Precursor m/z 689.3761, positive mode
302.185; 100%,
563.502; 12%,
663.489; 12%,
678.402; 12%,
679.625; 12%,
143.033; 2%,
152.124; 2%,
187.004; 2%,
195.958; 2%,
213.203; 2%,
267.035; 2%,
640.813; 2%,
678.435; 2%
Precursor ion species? [2M+H]+. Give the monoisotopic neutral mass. 344.1848. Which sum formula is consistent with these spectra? C18H24N4O3. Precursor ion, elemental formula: C36H49N8O6+. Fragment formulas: 302.185 C17H24N3O2+. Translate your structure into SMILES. NC(=O)Nc1cccc(CNC(=O)C2CCCN(C(=O)C3CC3)C2)c1. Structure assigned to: N-{[3-(carbamoylamino)phenyl]methyl}-1-cyclopropanecarbonylpiperidine-3-carboxamide. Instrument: Bruker timsTOF Pro 2. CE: 60 eV. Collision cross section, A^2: 237.9.
